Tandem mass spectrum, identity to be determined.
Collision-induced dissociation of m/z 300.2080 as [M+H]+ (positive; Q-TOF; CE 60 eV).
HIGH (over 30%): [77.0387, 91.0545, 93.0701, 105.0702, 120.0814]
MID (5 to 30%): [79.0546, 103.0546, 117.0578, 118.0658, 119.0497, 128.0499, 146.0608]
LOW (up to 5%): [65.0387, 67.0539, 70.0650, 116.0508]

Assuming [M+H]+, what neutral mass results? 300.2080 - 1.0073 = 299.2007 Da.
Candidates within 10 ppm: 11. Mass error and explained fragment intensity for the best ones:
C15H26FN3O2 -0.6 ppm, 75%
C16H30NO2P -2.3 ppm, 75%
C18H25N3O +3.2 ppm, 98%
C15H29N3OS -8.1 ppm, 75%
C11H22FN9 +8.4 ppm, 86%
C18H25N3O explains m/z 146.0608 as C9H8NO+, a fragment for which C11H22FN9 has no subformula.
Taking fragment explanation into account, C18H25N3O ranks highest (+3.2 ppm; RDBE 8).
The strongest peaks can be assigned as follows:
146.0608 C9H8NO+, loss of C9H18N2
120.0814 C8H10N+, loss of C10H16N2O
119.0497 C8H7O+, loss of C10H19N3
118.0658 C8H8N+, loss of C10H18N2O
117.0578 C8H7N+, loss of C10H19N2O
105.0702 C8H9+, loss of C10H17N3O
93.0701 C7H9+, loss of C11H17N3O
91.0545 C7H7+, loss of C11H19N3O; benzyl/tropylium
77.0387 C6H5+, loss of C12H21N3O; phenyl
Substructure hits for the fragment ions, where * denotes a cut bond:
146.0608 *Cc1ccccc1CNC(*)=O
120.0814 *Cc1ccccc1CN*
118.0658 *Cc1ccccc1CN*
117.0578 *Cc1ccccc1CN*
Verdict: O=C(NCc1ccccc1CN1CCCC1)NC1CC=CC1 (formula C18H25N3O).
